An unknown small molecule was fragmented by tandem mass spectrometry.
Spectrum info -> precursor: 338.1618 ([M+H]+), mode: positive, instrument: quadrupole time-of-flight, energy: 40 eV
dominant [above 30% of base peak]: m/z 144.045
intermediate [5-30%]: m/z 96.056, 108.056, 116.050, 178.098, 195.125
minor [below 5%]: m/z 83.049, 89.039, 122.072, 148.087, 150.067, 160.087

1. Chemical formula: C18H19N5O2
2. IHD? 12
3. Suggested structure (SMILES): O=C(NC1CCOCC1Nc1ccncn1)c1cccc2[nH]ccc12
